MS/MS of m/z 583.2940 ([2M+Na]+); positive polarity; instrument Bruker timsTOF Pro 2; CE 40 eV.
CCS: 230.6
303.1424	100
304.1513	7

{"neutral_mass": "280.1535", "formula": "C13H20N4O3", "precursor_ion": "C26H40N8NaO6+"}
